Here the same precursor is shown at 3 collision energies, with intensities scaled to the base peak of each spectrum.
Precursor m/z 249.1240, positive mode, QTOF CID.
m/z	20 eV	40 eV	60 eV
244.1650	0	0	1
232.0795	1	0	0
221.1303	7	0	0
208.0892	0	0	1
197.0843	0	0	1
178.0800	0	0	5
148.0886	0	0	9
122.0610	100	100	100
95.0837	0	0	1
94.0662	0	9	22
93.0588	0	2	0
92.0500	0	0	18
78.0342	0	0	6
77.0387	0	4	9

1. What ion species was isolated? [M+H-NH3]+
2. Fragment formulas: 122.0610 C7H8NO+, 94.0662 C6H8N+, 92.0500 C6H6N+
3. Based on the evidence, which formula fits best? C13H19N3O3
4. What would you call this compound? (2S,4S)-1-(1,5-dimethyl-1H-pyrrole-2-carbonyl)-4-methoxypyrrolidine-2-carboxamide
5. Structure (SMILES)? COC1CC(C(N)=O)N(C(=O)c2ccc(C)n2C)C1
